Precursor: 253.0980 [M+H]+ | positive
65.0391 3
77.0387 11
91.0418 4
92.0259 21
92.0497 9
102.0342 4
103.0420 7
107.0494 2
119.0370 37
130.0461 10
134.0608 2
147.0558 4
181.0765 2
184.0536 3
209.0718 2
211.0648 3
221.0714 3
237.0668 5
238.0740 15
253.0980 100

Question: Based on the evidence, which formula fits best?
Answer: C15H12N2O2
Question: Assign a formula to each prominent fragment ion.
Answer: 238.0740 C14H10N2O2+; 237.0668 C14H9N2O2+; 147.0558 C8H7N2O+; 92.0259 C6H4O+; 77.0387 C6H5+
Question: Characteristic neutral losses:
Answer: CH3 (a methyl radical) to 238.0740
Question: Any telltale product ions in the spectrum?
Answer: 77.0387 = phenyl
Question: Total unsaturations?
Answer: 11
Question: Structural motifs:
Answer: methoxy, benzene ring, pyrimidine
Question: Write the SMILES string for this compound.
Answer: COc1ccccc1Oc1ncnc2ccccc12
Question: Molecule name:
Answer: 4-(2-methoxyphenoxy)quinazoline
Question: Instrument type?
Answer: Bruker timsTOF Pro 2
Question: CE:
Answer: 20/40/60 eV combined
Question: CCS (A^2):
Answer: 155.3
